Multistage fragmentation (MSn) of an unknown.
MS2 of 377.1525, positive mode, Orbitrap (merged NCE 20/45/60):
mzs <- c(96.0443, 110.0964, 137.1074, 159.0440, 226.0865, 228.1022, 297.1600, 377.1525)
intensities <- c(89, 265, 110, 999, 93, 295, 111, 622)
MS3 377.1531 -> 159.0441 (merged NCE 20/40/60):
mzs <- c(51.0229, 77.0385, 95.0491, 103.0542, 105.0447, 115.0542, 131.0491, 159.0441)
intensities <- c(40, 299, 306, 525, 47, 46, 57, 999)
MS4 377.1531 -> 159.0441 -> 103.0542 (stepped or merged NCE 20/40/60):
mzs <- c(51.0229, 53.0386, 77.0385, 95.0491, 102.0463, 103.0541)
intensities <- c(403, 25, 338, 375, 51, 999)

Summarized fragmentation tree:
C19H25N2O4S+ -(C9H18N2O2S)-> C10H7O2+ -(C2O2)-> C8H7+
Which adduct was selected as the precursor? [M+H]+. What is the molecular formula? C19H24N2O4S. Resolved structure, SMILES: c1ccc2c(CS(C)(=O)=O)c(C(=O)N3CCC(N4CCCC4)C3)oc2c1.
